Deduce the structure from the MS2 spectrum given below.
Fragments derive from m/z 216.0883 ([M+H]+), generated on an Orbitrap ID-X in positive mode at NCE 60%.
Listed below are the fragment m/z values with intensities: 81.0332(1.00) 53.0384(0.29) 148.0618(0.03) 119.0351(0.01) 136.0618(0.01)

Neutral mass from [M+H]+: 216.0883 - 1.0073 = 215.0810 Da.
4 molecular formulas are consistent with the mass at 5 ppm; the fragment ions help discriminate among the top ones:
C10H9N5O +1.5 ppm, 100%
C6H14FNO6 +2.4 ppm, 0%
C10H17NS2 +3.6 ppm, 21%
C7H10FN5O2 -3.9 ppm, 97%
C10H9N5O (+1.5 ppm, RDBE 9) gives the best fit to the product ions.
Diagnostic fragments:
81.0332 C5H5O+, loss of C5H5N5
53.0384 C4H5+, loss of C6H5N5O
Here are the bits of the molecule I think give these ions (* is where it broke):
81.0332 *Cc1ccco1
Here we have kinetin, C10H9N5O, whose SMILES is c1coc(CNc2ncnc3nc[nH]c23)c1.
Biosynthetic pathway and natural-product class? Alkaloids > Pseudoalkaloids
In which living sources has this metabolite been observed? Oryza sativa, Cocos nucifera
